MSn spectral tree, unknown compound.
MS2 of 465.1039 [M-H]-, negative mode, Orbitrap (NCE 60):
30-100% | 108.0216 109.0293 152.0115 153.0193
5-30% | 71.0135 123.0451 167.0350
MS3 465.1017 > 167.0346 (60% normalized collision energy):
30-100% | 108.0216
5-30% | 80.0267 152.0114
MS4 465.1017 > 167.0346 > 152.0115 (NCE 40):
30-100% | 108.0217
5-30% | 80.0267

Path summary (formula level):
C21H21O12- -(C13H14O8)-> C8H7O4- -(CH3)-> C7H4O4-
{"formula": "C21H22O12", "smiles": "O(C)c1cc(C(=O)O)ccc1OC1OC(COC(=O)c2ccc(O)c(O)c2)C(O)C(O)C1O"}
